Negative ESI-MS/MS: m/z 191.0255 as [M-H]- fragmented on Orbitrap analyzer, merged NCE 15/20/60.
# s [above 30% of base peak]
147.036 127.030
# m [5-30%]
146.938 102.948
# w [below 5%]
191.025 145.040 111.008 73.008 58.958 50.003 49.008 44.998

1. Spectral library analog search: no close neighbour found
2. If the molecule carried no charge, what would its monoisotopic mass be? 192.0335
3. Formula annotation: C9H5FN2O2
4. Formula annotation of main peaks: 147.036 C8H4FN2-; 127.030 C8H3N2-
5. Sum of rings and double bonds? 8
6. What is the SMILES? O=C(O)c1cc2nccnc2cc1F
7. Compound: 7-fluoroquinoxaline-6-carboxylic acid
